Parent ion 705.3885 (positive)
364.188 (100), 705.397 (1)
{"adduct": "[2M+Na]+", "formula": "C21H27NO3", "fragments": "364.188 C21H27NNaO3+", "rdbe": "9", "instrument": "Bruker timsTOF Pro 2", "collision_energy": "20/40/60 eV combined", "ccs": "247.5"}
